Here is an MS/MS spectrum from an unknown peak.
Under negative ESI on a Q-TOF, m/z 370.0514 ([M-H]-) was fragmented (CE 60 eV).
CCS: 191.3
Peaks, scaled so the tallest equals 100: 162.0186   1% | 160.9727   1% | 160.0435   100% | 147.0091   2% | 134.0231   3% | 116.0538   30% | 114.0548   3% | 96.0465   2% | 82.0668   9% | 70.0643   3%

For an [M-H]- ion, the uncharged species has mass 370.0514 + 1.0073 = 371.0587 Da.
150 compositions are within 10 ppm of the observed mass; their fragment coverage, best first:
C14H14FN3O6S -0.2 ppm, 100%
C12H16F3N3O3S2 +0.4 ppm, 100%
C10H13N9O3S2 +1.1 ppm, 100%
C16H18ClNO5S -2.0 ppm, 100%
Coverage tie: C16H18ClNO5S and C10H13N9O3S2. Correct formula C16H18ClNO5S, mass error -2.0 ppm, RDBE 8.
Can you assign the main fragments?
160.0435 C6H10NO2S-, loss of C10H7ClO3
116.0538 C5H10NS-, loss of C11H7ClO5
114.0548 C5H8NO2-, loss of C11H9ClO3S
82.0668 C5H8N-, loss of C11H9ClO5S
70.0643 C4H8N-, loss of C12H9ClO5S
Bond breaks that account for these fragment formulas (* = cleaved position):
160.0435 *NC1(C(=O)O)CCSCC1
116.0538 *NC1(*)CCSCC1
Solution: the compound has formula C16H18ClNO5S and SMILES O=C(Cc1cc(Cl)c2c(c1)OCCO2)NC1(C(=O)O)CCSCC1.
